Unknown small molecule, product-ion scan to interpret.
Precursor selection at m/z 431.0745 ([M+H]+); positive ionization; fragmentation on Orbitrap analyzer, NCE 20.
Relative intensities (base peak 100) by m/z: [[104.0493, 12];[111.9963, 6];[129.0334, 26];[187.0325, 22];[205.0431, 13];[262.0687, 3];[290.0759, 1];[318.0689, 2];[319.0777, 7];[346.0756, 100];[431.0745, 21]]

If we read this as [M+H]+, the neutral should be 431.0745 - 1.0073 = 430.0672 Da.
How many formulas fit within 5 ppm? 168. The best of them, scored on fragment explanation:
C13H16ClFN10S2 -0.3 ppm, 100%
C15H13F3N6O4S +0.3 ppm, 100%
C21H14N6OS2 +0.4 ppm, 100%
Candidate C21H14N6OS2 preferred (+0.4 ppm, RDBE 18); candidates such as C13H16ClFN10S2 achieve the same coverage only with more heteroatom kinds.
Annotated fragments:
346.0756 C18H12N5OS+, loss of C3H3NS
111.9963 C3H2N3S+, loss of C18H13N3OS
Matched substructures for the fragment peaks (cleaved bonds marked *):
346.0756 *N=Nc1c(-c2ccccc2)[nH]n(-c2nc(-c3ccccc3)cs2)c1=O
111.9963 *N=Nc1nccs1
Answer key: BTSA1 (C21H14N6OS2); SMILES n1ccsc1N=Nc1c(-c2ccccc2)[nH]n(-c2nc(-c3ccccc3)cs2)c1=O
